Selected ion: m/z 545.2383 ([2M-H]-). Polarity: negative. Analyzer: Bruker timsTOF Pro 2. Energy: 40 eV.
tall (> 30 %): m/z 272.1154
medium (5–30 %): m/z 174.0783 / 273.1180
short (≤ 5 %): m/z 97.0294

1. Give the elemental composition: C13H15N5O2
2. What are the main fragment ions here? 272.1154 C13H14N5O2-; 174.0783 C8H8N5-
3. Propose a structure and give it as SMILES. O=C(Nc1ccc(Cc2nnn[nH]2)cc1)C1(O)CCC1
